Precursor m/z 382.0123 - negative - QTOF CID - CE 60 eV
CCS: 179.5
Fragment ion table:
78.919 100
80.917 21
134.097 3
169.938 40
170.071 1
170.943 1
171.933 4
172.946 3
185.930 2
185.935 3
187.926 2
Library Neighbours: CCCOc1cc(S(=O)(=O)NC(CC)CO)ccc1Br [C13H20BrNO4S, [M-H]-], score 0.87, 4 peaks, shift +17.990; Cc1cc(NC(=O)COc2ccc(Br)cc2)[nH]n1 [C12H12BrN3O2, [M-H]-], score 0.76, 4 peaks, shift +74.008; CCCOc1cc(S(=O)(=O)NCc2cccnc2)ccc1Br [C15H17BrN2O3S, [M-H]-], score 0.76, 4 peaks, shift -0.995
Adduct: [M-H]-
Neutral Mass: 383.0191
Formula: C16H18BrNO3S
Precursor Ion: C16H17BrNO3S-
Groups: methoxy, aniline nitrogen, sulfonamide, benzene ring, aryl bromide
Smiles: COc1cc(S(=O)(=O)Nc2c(C)cc(C)cc2C)ccc1Br
